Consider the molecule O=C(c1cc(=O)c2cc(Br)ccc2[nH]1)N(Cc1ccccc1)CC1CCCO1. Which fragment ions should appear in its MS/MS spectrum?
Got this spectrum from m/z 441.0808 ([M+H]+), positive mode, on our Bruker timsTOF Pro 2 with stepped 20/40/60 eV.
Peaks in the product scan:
0-5%: 331.008 [C15H12BrN2O2+] 278.977 [C11H8BrN2O2+]
5-30%: 349.019 [C15H14BrN2O3+] 221.956 [C9H5BrNO+]
30-100%: 91.055 [C7H7+] 441.082 [C22H22BrN2O3+]
